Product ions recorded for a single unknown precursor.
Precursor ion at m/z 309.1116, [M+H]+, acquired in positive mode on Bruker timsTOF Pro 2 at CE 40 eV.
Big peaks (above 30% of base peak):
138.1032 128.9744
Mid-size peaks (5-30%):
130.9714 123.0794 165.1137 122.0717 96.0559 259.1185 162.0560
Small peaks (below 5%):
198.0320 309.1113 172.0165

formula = C14H17ClN4O2
smiles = O=C(c1ccoc1Cl)N1CCn2c(C(C)C)nnc2C1C
